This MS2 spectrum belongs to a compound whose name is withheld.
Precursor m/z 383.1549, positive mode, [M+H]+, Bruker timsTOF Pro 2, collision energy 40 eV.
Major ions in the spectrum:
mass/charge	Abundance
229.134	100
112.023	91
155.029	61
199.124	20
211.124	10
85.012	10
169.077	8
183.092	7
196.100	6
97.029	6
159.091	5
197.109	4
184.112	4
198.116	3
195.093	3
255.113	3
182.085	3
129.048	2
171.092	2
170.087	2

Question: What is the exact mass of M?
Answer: 382.1463
Question: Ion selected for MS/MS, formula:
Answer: C20H23N4O2S+
Question: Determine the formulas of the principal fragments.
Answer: 229.134 C14H17N2O+, 211.124 C14H15N2+, 199.124 C13H15N2+, 155.029 C6H7N2OS+, 112.023 C5H6NS+
Question: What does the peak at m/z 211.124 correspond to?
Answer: C14H15N2+
Question: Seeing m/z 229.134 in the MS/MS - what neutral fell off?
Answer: C6H6N2OS
Question: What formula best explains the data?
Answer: C20H22N4O2S
Question: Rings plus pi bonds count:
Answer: 12
Question: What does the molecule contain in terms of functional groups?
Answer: amide, benzene ring, pyrazole, thiazole
Question: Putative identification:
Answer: (2S,3S)-2-[1-(2-methylphenyl)-1H-pyrazol-5-yl]-N-[2-(1,3-thiazol-4-yl)ethyl]oxolane-3-carboxamide
Question: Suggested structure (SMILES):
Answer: Cc1ccccc1-n1nccc1C1OCCC1C(=O)NCCc1cscn1
